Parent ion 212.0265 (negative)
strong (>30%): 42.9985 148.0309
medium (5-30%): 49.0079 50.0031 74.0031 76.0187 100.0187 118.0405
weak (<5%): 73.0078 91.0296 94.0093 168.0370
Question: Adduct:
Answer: [M-H]-
Question: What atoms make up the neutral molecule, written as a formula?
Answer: C8H5F2N3O2
Question: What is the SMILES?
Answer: O=C(O)c1ccc2nnc(C(F)F)n2c1
Question: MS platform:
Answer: Orbitrap ID-X
Question: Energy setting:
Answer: 60% (normalized)
